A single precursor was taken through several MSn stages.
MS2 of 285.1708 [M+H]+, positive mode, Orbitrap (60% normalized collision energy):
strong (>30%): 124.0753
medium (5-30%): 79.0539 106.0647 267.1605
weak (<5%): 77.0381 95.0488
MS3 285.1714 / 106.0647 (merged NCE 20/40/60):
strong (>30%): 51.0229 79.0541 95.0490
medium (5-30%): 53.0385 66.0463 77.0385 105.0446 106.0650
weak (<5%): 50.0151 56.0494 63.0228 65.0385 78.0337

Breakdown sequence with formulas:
C16H21N4O+, minus C9H13N3O gives C7H8N+
formula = C16H20N4O
smiles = CCc1ccnc(C(=O)Nc2cc(C3CCCC3)[nH]n2)c1
